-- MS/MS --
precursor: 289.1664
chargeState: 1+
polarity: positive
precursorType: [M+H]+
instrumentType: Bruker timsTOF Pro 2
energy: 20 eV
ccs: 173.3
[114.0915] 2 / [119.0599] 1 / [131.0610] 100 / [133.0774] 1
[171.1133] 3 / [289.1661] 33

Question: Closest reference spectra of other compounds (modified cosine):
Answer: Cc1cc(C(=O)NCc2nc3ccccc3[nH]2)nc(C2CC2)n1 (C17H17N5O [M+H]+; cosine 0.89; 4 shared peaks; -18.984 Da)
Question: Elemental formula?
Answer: C15H20N4O2
Question: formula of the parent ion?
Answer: C15H21N4O2+
Question: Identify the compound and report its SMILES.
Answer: CCN1CCOC(C(=O)NCc2cnn3ccccc23)C1
